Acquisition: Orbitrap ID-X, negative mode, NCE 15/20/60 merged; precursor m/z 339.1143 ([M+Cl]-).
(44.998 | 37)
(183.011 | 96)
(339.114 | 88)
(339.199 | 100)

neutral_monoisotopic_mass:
304.1457
Possible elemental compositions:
C14H17FN6O (+0.4 ppm), C14H25FN2S2 (+1.9 ppm), C13H24N2O4S (-2.6 ppm); 15 CHNOPSFCl formulas within 5 ppm
Which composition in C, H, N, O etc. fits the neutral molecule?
C13H24N2O4S
Double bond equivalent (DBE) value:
3
Groups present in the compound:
amide, sulfonamide, piperidine
Output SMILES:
CC1CC(C(=O)NC2CCCN(S(C)(=O)=O)C2)CCO1
